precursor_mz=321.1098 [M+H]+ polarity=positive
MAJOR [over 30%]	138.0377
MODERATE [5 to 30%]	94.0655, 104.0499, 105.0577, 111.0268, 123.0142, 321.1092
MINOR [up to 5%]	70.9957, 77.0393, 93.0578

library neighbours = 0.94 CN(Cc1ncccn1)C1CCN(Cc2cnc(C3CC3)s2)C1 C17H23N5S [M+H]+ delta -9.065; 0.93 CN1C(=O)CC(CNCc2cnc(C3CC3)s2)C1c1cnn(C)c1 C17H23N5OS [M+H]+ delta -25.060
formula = C16H20N2OS2
fragments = 138.0377 C7H8NS+, 111.0268 C6H7S+, 94.0655 C6H8N+
smiles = OCC1CN(Cc2cnc(C3CC3)s2)CC1c1ccsc1
name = [(3S,4R)-1-[(2-cyclopropyl-1,3-thiazol-5-yl)methyl]-4-(thiophen-3-yl)pyrrolidin-3-yl]methanol
instrument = Bruker timsTOF Pro 2
collision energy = stepped 20/40/60 eV
ccs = 178.7
